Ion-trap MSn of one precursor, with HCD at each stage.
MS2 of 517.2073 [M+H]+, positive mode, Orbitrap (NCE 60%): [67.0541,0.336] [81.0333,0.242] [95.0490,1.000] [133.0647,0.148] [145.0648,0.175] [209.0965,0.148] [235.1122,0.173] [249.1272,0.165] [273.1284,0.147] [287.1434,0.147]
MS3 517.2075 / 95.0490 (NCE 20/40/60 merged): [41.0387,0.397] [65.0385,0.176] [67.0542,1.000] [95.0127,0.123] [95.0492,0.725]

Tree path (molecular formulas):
C27H33O10+, minus C21H26O9 gives C6H7O+
Deduce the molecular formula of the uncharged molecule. C27H32O10
Annotation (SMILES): COC(=O)C(O)C1C2(C)CC3(O)C(C(=O)C2O)C24OC25CC(=O)OC(c2ccoc2)C5(C)CCC4C13C
